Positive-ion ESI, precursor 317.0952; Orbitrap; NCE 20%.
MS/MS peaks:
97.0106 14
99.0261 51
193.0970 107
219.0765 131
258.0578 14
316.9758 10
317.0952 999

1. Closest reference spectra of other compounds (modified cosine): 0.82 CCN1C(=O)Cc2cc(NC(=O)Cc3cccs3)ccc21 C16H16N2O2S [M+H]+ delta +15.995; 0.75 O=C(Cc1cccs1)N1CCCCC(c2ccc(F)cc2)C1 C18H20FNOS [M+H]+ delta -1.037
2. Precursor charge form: [M+H]+
3. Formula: C16H16N2O3S
4. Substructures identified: amide, lactam, benzene ring, thiophene
5. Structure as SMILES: CN1CCOc2ccc(NC(=O)Cc3cccs3)cc2C1=O
